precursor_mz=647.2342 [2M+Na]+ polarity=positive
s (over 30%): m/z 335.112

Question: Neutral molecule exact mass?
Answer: 312.1222
Question: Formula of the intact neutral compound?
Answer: C16H16N4O3
Question: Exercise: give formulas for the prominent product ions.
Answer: 335.112 C16H16N4NaO3+
Question: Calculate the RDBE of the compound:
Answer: 11
Question: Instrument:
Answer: Bruker timsTOF Pro 2
Question: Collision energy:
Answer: 40 eV
Question: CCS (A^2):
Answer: 243.2
